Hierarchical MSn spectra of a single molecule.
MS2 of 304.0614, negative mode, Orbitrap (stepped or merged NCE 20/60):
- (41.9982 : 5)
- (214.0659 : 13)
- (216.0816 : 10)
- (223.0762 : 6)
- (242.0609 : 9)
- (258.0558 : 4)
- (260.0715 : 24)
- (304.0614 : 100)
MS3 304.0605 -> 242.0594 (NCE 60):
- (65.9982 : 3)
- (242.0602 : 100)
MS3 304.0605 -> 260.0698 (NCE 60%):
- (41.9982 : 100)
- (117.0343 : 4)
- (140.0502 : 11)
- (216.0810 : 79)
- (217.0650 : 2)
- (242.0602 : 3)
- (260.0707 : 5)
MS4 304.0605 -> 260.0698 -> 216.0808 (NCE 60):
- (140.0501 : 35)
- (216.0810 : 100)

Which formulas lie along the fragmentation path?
C18H10NO4- -(CH2O3)-> C17H8NO-
C18H10NO4- -(CO2)-> C17H10NO2- -(CO2)-> C16H10N-
Which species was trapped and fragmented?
[M-H]-
Best-fit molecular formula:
C18H11NO4
Candidate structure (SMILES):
c1(-c2c(O)c3c4c(cccc4c2O)C(=O)NC3=O)ccccc1
